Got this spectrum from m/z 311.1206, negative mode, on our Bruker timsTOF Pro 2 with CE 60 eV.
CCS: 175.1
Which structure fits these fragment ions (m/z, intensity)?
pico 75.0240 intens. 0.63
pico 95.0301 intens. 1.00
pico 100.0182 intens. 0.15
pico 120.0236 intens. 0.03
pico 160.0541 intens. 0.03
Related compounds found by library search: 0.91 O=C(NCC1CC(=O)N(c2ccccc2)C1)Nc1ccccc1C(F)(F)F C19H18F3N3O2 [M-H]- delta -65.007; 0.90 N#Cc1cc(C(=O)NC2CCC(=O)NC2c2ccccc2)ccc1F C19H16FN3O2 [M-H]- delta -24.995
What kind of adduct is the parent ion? [M-H]-
Which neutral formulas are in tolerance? C10H19ClF2N6O (+0.6 ppm), C18H17FN2O2 (+1.5 ppm), C14H26Cl2O3 (+6.3 ppm), C13H23F2O4P (-7.5 ppm); 39 CHNOPSFCl formulas within 10 ppm
Molecular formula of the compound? C18H17FN2O2
Determine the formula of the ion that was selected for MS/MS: C18H16FN2O2-
Q: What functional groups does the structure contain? amide; lactam; benzene ring; aryl fluoride
Annotation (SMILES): O=C1CCC(NC(=O)c2cccc(F)c2)C(c2ccccc2)N1
